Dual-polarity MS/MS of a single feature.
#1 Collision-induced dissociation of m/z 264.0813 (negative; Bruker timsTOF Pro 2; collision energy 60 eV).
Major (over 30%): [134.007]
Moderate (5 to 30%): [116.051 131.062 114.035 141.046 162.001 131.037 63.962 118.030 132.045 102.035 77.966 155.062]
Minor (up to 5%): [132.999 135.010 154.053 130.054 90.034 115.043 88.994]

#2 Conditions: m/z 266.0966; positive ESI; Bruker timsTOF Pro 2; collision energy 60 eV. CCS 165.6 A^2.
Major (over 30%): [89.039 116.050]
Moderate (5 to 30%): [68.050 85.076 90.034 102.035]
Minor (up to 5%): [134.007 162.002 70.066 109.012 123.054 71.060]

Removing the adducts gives 265.0886 from 264.0813 as [M-H]-, 265.0893 from 266.0966 as [M+H]+.
Question: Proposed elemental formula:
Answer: C12H15N3O2S
Question: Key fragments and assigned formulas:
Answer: from the [M+H]+ precursor, 116.050 C8H6N+, 102.035 C7H4N+, 89.039 C7H5+, 85.076 C4H9N2+, 68.050 C4H6N+
Question: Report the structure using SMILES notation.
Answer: C1CC(NS(=O)(=O)c2cc(C#N)ccc2C)CN1
